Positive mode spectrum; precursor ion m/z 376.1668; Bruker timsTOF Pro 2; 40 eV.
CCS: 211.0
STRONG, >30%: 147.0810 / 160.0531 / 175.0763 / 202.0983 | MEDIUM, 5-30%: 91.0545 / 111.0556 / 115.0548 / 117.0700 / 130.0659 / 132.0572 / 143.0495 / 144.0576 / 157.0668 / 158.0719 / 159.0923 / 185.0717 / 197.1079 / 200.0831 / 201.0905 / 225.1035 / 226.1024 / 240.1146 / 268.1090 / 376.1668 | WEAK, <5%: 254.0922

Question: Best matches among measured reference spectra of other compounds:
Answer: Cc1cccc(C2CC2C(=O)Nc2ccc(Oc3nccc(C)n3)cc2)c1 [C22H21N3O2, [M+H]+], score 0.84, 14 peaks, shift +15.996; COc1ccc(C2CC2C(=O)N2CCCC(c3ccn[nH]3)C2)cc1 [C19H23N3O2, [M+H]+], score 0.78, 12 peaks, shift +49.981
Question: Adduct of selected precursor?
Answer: [M+H]+
Question: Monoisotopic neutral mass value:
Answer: 375.1583
Question: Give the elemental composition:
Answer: C22H21N3O3
Question: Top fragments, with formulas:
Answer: 202.0983 C11H12N3O+, 175.0763 C11H11O2+, 147.0810 C10H11O+
Question: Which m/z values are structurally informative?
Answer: 91.0545 = benzyl/tropylium
Question: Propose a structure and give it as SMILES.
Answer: COc1ccc(C2CC2C(=O)Nc2ccc(Oc3nccc(C)n3)cc2)cc1
